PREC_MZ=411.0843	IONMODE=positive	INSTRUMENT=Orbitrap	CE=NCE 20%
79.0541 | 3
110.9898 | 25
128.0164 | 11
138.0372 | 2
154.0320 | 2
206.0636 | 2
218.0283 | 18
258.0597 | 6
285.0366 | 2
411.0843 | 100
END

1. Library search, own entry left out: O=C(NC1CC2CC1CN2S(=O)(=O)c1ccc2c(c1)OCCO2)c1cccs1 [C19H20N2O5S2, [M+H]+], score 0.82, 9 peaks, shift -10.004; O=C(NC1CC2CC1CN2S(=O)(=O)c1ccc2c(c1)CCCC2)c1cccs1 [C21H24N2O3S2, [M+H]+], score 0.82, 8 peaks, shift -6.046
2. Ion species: [M+H]+
3. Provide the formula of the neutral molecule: C18H19FN2O4S2
4. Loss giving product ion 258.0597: C7H7NOS
5. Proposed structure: COc1ccc(F)cc1S(=O)(=O)N1CC2CC1CC2NC(=O)c1cccs1
